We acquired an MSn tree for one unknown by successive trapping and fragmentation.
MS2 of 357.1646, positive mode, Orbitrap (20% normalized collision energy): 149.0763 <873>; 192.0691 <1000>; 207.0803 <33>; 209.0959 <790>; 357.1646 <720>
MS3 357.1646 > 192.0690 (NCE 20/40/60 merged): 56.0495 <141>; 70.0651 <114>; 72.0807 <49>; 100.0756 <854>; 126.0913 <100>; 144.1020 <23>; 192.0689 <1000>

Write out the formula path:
C17H26FN2O3S+ -(C10H12FN)-> C7H14NO3S+
Name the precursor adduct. [M+H]+. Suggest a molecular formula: C17H25FN2O3S. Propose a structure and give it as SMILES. O=S(=O)(CCCN1CCOCC1)NC1CCCc2ccc(F)cc21.
